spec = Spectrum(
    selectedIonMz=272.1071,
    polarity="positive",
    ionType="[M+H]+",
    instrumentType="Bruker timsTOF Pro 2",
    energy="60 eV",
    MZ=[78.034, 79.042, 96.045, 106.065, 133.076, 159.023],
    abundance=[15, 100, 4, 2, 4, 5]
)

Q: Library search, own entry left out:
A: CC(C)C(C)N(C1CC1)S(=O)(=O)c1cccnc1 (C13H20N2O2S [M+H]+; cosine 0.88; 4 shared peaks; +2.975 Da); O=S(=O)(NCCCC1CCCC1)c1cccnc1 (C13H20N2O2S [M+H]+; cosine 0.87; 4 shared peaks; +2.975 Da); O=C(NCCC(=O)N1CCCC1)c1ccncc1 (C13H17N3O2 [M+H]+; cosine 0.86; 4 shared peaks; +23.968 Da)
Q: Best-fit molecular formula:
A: C11H17N3O3S
Q: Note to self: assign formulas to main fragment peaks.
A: 159.023 C5H7N2O2S+; 79.042 C5H5N+; 78.034 C5H4N+
Q: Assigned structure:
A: CCC(C)C(NS(=O)(=O)c1cccnc1)C(N)=O
